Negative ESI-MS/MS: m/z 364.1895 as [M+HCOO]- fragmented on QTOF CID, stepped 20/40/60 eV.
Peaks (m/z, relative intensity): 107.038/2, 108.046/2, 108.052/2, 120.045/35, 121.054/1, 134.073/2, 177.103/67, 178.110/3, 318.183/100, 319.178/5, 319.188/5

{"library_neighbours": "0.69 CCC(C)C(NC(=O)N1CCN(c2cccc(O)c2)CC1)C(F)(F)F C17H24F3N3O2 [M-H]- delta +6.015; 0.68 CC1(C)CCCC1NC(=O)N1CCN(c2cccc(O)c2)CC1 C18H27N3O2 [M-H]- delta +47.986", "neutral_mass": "319.1896", "formula": "C17H25N3O3", "precursor_ion": "C18H26N3O5-", "fragments": "318.183 C17H24N3O3-, 177.103 C10H13N2O-, 120.045 C7H6NO-", "neutral_losses": "CH2O2 (formic acid from the adduct) to 318.183", "groups": "phenol; aniline nitrogen; urea; benzene ring; piperazine", "smiles": "CC1(C)OCCC1NC(=O)N1CCN(c2cccc(O)c2)CC1"}
